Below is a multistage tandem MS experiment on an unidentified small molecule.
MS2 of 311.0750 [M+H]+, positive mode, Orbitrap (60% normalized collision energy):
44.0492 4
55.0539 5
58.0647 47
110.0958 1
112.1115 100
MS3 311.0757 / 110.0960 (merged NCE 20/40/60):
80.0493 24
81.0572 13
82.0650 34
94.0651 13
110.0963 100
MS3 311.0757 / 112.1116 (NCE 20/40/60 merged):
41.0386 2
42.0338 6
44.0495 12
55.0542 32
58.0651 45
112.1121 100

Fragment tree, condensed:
C14H20BrN2O+, minus C7H8BrNO gives C7H12N+
C14H20BrN2O+, minus C7H6BrNO gives C7H14N+
FORMULA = C14H19BrN2O
SMILES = O=C(CN1CCCCCC1)Nc1ccc(Br)cc1
